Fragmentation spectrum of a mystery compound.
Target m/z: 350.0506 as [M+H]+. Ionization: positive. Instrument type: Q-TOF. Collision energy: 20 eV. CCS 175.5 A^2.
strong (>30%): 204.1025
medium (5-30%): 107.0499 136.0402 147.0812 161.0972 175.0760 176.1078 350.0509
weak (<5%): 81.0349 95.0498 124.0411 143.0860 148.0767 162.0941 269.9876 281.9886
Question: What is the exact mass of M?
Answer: 349.0426
Question: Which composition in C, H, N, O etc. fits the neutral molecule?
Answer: C15H16BrN3O2
Question: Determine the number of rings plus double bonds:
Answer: 9
Question: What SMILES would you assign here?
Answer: O=C(c1ccc(Cn2cc(Br)cn2)o1)N1CCC12CCC2
